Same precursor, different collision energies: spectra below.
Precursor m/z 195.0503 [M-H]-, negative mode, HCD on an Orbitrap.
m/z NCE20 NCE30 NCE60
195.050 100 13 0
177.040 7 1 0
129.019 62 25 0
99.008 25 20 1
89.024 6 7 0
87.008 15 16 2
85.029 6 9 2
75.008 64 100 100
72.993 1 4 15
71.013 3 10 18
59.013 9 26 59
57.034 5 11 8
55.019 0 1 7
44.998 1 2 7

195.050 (C6H11O7-) dominates at low energy and 75.008 (C2H3O3-) at high energy.
Fragmentation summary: 129.019 C5H5O4-, 99.008 C4H3O3-, 87.008 C3H3O3-, 75.008 C2H3O3-, 72.993 C2HO3-, 71.013 C3H3O2-, 59.013 C2H3O2-, 57.034 C3H5O-
Which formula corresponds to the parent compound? C6H12O7
Enter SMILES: OC(C(=O)O)C(O)C(O)C(O)CO
Chemical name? gluconic acid
What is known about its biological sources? Escherichia coli, Arabidopsis thaliana and others
